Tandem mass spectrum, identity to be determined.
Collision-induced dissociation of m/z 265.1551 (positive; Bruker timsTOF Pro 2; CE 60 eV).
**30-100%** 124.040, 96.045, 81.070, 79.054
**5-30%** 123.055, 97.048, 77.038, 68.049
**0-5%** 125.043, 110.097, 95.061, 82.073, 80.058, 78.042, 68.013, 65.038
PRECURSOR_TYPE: [M+H]+. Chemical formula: C14H20N2O3. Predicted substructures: amide, morpholine. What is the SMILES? C1CCC2(C1)CN(C(=O)c1coc(CC)n1)CCO2. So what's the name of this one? 9-(2-ethyl-1,3-oxazole-4-carbonyl)-6-oxa-9-azaspiro[4.5]decane.
